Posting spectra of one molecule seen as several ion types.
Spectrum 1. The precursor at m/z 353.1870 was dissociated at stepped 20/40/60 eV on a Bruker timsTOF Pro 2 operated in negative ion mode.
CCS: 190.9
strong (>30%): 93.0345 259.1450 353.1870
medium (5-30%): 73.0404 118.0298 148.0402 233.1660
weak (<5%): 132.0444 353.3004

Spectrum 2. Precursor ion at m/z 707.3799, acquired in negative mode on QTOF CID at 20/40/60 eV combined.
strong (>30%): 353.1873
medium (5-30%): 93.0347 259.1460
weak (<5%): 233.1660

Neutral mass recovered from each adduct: 354.1943 from 353.1870 as [M-H]-, 354.1936 from 707.3799 as [2M-H]-.
FORMULA: C21H26N2O3
FRAGMENTS: from the [M-H]- precursor, 259.1450 C15H19N2O2-; 233.1660 C14H21N2O-; 118.0298 C7H4NO-; 93.0345 C6H5O-; 73.0404 C2H5N2O-
SMILES: CC(C)C(CNC(=O)CNC(=O)c1ccc(O)cc1)Cc1ccccc1
